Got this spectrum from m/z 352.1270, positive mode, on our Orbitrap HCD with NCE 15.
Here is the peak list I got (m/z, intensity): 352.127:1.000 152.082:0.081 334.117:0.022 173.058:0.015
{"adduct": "[M+H]+", "formula": "C17H16F3N3O2", "smiles": "CNC(=O)c1ccc(NC(=O)C(C)c2ccc(C(F)(F)F)cc2)nc1"}
